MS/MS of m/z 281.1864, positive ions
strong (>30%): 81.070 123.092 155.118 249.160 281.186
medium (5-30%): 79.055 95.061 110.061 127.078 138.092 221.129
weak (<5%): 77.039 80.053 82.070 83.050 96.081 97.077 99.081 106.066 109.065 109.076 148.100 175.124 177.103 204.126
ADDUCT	[M+H]+
FORMULA	C15H24N2O3
FRAGMENTS	249.160 C14H21N2O2+; 155.118 C8H15N2O+; 81.070 C6H9+
NEUTRAL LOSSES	CH4O (methanol) to 249.160
SMILES	COCCC1(c2noc(C3CCCOCC3)n2)CCC1
INSTRUMENT	Bruker timsTOF Pro 2
COLLISION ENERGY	stepped 20/40/60 eV
CCS	161.9
